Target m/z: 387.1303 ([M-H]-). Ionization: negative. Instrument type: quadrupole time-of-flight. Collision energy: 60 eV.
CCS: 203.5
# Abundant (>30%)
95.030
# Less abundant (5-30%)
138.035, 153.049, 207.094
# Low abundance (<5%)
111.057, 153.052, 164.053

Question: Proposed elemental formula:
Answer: C19H21FN4O2S
Question: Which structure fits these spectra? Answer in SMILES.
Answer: O=C(Nc1nc2c(s1)CCCC2)N1CCN(C(=O)c2ccc(F)cc2)CC1
Question: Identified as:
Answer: 4-(4-fluorobenzoyl)-N-(4,5,6,7-tetrahydro-1,3-benzothiazol-2-yl)piperazine-1-carboxamide
